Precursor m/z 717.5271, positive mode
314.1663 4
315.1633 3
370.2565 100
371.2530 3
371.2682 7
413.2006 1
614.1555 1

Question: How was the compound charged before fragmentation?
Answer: [2M+Na]+
Question: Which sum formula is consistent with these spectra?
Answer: C19H33N5O
Question: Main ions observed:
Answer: 370.2565 C19H33N5NaO+
Question: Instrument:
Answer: Bruker timsTOF Pro 2
Question: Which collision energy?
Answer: 40 eV
Question: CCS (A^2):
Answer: 265.7
